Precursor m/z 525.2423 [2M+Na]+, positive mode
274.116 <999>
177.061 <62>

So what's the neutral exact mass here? 251.1270. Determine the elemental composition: C12H17N3O3. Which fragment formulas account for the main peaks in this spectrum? 274.116 C12H17N3NaO3+. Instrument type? Bruker timsTOF Pro 2. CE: 20 eV. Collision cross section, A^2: 214.8.
